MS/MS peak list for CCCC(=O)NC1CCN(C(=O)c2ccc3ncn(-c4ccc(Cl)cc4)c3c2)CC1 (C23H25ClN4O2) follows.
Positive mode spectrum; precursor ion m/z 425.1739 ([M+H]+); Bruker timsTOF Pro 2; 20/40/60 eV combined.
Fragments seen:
192.069   8
200.027   10
227.038   11
228.045   8
255.034   100
284.059   10
338.106   2
425.175   87
